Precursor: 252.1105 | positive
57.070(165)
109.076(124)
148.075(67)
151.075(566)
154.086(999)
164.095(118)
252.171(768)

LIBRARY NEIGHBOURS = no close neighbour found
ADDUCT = [M]+
FORMULA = C12H16N2O4
FRAGMENTS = 164.095 C9H12N2O+, 148.075 C9H10NO+
INSTRUMENT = Orbitrap ID-X
COLLISION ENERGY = 20% (normalized)
